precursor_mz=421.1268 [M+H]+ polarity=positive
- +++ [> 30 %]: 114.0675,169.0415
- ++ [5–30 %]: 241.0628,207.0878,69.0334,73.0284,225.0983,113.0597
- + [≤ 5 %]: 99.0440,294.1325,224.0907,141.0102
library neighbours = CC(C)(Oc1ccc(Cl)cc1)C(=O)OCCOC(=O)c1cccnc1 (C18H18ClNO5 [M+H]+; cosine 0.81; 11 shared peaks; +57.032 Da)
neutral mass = 420.1200
formula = C19H21ClN4O5
smiles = c1cc(OC(C)(C)C(=O)OCCn2cnc3c2c(=O)n(C)c(=O)n3C)ccc1Cl
name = Etofylline clofibrate
instrument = Orbitrap ID-X
collision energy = 30% (normalized)
